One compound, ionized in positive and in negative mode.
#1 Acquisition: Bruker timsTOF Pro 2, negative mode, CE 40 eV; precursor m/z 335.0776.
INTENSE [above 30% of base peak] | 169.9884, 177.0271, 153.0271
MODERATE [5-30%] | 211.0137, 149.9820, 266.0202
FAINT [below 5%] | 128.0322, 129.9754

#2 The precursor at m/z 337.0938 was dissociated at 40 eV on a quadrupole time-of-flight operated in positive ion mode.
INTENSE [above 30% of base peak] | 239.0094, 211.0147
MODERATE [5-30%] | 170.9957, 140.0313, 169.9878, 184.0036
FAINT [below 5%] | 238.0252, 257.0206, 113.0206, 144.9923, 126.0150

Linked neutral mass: 336.0849 from 335.0776 as [M-H]-, 336.0865 from 337.0938 as [M+H]+
Question: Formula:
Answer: C15H14F2N4OS
Question: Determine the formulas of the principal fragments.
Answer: from the [M+H]+ precursor, 239.0094 C10H5F2N2OS+; 238.0252 C10H6F2N3S+; 211.0147 C9H5F2N2S+
Question: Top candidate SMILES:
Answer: n1c(C(=O)NCC(C)(C)C#N)csc1Nc1cc(F)cc(F)c1
